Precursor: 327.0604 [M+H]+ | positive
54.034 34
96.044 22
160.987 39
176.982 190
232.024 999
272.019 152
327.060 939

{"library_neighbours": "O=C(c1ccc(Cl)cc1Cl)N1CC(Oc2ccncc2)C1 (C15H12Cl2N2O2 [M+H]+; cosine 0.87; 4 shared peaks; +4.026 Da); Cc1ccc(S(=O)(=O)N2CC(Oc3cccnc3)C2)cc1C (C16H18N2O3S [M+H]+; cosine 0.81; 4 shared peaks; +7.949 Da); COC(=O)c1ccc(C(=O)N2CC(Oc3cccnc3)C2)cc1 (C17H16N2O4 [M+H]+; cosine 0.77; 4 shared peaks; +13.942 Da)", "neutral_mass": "326.0537", "formula": "C14H12F2N2O3S", "fragments": "232.024 C9H8F2NO2S+, 176.982 C6H3F2O2S+, 160.987 C6H3F2OS+, 54.034 C3H4N+", "smiles": "O=S(=O)(c1cc(F)cc(F)c1)N1CC(Oc2ccncc2)C1", "instrument": "Orbitrap ID-X", "collision_energy": "NCE 20"}
